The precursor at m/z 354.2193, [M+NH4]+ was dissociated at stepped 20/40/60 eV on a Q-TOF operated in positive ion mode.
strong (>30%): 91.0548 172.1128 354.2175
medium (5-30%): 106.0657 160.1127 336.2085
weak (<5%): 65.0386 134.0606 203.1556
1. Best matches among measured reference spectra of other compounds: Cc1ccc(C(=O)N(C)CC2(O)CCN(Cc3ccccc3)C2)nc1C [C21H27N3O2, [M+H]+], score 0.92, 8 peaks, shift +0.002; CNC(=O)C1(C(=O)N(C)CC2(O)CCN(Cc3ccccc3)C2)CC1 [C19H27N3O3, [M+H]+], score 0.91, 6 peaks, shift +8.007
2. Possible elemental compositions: C20H29ClO2 (-0.4 ppm), C15H26F2N2O4 (-1.8 ppm), C16H30FO4P (-3.3 ppm), C17H30ClFO3 (-3.8 ppm), C18H28N2O2S (-5.0 ppm); 32 CHNOPSFCl formulas within 10 ppm
3. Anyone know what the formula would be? C18H28N2O2S
4. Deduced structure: Cc1ccc(C)c(CC(=O)NCC(C)(C)N2CCS(=O)CC2)c1
